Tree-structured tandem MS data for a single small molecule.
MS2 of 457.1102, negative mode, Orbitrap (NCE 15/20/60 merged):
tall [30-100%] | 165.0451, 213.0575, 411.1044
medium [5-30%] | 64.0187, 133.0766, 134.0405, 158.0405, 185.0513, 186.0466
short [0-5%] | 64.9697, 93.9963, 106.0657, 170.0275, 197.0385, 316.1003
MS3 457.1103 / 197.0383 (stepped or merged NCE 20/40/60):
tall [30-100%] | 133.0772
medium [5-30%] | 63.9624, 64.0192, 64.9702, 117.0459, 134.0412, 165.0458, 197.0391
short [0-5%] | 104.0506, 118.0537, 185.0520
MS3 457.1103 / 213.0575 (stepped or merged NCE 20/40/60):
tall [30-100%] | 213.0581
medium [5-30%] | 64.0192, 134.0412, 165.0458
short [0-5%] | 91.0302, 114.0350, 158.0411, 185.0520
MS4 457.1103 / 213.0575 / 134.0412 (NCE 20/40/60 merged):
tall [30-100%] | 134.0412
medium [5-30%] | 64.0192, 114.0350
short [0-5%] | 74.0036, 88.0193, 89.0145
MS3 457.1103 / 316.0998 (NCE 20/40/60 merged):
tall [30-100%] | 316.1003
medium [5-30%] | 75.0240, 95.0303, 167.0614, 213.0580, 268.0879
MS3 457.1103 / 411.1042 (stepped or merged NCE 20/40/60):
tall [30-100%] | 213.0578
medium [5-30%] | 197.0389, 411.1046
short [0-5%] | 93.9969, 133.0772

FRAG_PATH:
C20H18FN6O4S-, minus C12H9FN4O2 gives C8H9N2O2S-
C20H18FN6O4S-, minus C2H7NO4S gives C18H11FN5-
C20H18FN6O4S-, minus CH2O2 gives C19H16FN6O2S-
{"adduct": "[M+HCOO]-", "formula": "C19H17FN6O2S", "smiles": "c1ccc(-c2nnc3ccc(NCc4ccc(S(=O)(=O)NC)cc4)nn23)c(F)c1"}
